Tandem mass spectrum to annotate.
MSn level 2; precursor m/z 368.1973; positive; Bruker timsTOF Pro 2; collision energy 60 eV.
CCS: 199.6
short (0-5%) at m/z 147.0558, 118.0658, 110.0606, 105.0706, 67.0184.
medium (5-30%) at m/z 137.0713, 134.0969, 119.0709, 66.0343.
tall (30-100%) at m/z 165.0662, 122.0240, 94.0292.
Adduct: [M+H]+
Formula: C21H25N3O3
Smiles: CN1CCN(C(=O)c2ccnc(OC3CCOC3)c2)C(c2ccccc2)C1
